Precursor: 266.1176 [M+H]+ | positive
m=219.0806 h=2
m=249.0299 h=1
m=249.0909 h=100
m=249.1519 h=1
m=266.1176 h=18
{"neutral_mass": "265.1103", "formula": "C17H15NO2", "smiles": "c1ccc2c(c1)CC1NCCc3cc4c(c-2c31)OCO4", "name": "Anonaine", "reported_from": "Annona muricata, Annona glabra and others", "instrument": "Orbitrap ID-X", "collision_energy": "NCE 15%"}
